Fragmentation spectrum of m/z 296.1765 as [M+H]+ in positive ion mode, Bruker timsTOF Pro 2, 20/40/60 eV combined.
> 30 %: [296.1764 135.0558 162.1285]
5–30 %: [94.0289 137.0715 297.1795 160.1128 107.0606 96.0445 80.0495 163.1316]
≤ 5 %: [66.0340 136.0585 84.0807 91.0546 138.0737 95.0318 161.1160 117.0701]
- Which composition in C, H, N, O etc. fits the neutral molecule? C18H21N3O
- Propose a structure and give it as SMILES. Cc1ncc(C(=O)N2CCC(c3ccccc3)CC2)c(C)n1
